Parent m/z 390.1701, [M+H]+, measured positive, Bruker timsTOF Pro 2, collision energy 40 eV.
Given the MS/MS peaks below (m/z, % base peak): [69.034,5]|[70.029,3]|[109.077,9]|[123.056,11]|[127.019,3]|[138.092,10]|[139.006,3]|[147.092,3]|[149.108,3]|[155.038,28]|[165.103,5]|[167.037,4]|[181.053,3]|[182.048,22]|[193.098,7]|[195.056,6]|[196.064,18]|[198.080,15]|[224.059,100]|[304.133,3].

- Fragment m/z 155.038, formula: C7H8ClN2+
- Predicted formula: C19H24ClN5O2
- How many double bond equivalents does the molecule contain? 10
- Structure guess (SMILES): CCn1cc(C2OCCC2C(=O)N2CCN(c3ccncc3Cl)CC2)cn1
